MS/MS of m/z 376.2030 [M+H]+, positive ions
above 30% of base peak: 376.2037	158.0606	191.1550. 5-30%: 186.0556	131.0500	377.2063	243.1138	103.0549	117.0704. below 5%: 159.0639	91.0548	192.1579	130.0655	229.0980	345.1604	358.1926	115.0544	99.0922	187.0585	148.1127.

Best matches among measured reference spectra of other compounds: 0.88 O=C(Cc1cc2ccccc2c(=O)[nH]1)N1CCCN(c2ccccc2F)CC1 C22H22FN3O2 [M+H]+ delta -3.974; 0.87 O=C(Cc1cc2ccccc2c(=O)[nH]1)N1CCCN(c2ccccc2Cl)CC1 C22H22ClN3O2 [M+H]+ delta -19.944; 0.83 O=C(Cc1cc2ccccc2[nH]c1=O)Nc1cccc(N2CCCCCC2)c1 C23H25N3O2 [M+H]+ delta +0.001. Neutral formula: C23H25N3O2. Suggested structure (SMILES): CN1CCN(C(=O)Cc2cc3ccccc3c(=O)[nH]2)CC1Cc1ccccc1. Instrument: Bruker timsTOF Pro 2. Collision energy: 20/40/60 eV combined. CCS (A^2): 188.7.
